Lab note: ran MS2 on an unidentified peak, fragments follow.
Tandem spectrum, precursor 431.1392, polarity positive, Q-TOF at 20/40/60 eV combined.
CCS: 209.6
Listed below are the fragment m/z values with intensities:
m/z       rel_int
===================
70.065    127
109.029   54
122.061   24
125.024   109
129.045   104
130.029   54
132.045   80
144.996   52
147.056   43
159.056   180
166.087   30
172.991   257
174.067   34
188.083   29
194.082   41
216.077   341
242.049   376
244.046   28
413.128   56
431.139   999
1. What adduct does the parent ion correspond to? [M+H]+
2. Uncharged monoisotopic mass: 430.1311
3. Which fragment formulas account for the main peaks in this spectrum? 413.128 C20H21N4O4S+; 242.049 C10H12NO4S+; 216.077 C11H10N3O2+; 172.991 C6H5O4S+; 159.056 C9H7N2O+; 132.045 C8H6NO+; 129.045 C8H5N2+; 70.065 C4H8N+
4. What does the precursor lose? H2O (water) to 413.128
5. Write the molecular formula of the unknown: C20H22N4O5S
6. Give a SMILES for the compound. Cc1oc(C(=O)N(C)Cc2nc3ccccc3c(=O)[nH]2)cc1S(=O)(=O)N1CCCC1
